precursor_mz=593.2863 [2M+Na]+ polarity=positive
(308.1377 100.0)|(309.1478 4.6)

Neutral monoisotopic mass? 285.1477. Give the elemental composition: C16H19N3O2. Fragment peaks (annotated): 308.1377 C16H19N3NaO2+. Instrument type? Bruker timsTOF Pro 2. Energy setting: 20 eV. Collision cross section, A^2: 254.8.
